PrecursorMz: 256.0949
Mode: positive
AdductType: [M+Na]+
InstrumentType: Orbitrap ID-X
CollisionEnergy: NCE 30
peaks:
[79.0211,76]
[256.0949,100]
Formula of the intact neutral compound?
C13H15NO3
Which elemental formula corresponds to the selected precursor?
C13H15NNaO3+
